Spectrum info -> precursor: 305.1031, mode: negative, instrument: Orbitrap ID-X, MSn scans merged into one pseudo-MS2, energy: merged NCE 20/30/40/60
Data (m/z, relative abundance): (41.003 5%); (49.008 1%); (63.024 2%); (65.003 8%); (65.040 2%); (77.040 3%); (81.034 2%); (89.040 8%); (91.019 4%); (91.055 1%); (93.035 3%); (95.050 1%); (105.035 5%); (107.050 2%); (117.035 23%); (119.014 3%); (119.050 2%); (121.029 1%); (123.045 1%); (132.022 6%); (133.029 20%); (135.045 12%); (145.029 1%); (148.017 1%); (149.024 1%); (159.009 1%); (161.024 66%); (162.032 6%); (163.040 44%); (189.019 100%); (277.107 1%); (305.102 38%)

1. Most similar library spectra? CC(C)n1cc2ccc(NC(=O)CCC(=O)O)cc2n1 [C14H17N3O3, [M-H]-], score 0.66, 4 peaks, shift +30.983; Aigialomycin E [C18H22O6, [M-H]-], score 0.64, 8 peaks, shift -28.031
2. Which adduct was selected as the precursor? [M-H]-
3. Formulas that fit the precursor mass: C16H18O6 (+0.1 ppm), C10H19N4O5P (+3.5 ppm), C13H10N10 (+4.5 ppm); 25 CHNOPSFCl formulas within 5 ppm
4. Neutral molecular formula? C16H18O6
5. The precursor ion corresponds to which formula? C16H17O6-
6. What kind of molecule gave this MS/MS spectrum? Carbonyl compounds
7. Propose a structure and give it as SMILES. C1(=O)Cc2cc(O)cc(O)c2C(=O)C2OC2CCCC(C)O1
8. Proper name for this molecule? 10,11-Epoxycurvularin
9. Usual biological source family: Trichocomaceae
